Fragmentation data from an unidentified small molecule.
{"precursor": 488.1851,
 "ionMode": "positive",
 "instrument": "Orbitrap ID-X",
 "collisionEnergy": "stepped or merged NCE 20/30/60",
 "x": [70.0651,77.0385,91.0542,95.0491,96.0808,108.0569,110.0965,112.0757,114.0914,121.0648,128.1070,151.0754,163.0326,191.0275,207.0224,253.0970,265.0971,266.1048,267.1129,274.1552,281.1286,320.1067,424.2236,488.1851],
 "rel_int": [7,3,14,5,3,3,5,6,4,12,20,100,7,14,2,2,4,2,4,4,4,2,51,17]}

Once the [M+H]+ adduct is accounted for, M = 488.1851 - 1.0073 = 487.1778 Da.
How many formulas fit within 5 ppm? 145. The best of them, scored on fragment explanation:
C15H31FN7O6PS 0.0 ppm, 97%
C24H29N3O6S +0.2 ppm, 100%
C22H31F2N3O3S2 +0.7 ppm, 95%
The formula C24H29N3O6S best accounts for the observed fragments, at +0.2 ppm and RDBE 12.
Reading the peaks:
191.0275 C9H7N2OS+, loss of C15H23NO5
151.0754 C9H11O2+, loss of C15H19N3O4S
128.1070 C7H14NO+, loss of C17H16N2O5S
121.0648 C8H9O+, loss of C16H21N3O5S
91.0542 C7H7+, loss of C17H23N3O6S; benzyl/tropylium
Structure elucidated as COc1cc(CS(=O)(=O)c2nc3ccccc3n2CC(=O)N2CC(C)OC(C)C2)cc(OC)c1; its formula is C24H29N3O6S.
